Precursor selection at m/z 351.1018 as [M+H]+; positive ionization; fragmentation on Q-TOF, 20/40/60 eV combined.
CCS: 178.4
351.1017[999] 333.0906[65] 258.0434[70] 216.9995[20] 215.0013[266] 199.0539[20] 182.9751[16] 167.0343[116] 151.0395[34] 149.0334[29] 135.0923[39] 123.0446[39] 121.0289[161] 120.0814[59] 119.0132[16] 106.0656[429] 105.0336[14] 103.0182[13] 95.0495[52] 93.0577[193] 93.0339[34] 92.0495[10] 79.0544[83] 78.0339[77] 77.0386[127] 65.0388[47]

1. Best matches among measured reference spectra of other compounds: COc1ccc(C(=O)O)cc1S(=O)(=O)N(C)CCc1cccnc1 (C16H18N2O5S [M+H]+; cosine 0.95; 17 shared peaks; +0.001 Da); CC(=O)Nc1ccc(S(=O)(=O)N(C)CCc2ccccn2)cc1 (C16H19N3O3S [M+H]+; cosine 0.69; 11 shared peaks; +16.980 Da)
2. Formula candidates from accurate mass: C14H23O6PS (-2.2 ppm), C16H18N2O5S (+2.5 ppm), C13H16F2N2O7 (+5.6 ppm), C8H21Cl2FN8S (-7.4 ppm); 114 CHNOPSFCl formulas within 10 ppm
3. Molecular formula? C16H18N2O5S
4. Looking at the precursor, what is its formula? C16H19N2O5S+
5. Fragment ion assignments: 215.0013 C8H7O5S+; 106.0656 C7H8N+; 93.0577 C6H7N+
6. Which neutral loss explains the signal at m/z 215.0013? C8H12N2
7. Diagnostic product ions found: 77.0386 = phenyl
8. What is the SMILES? COc1ccc(C(=O)O)cc1S(=O)(=O)N(C)CCc1ccccn1
9. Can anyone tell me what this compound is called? 4-methoxy-3-{methyl[2-(pyridin-2-yl)ethyl]sulfamoyl}benzoic acid
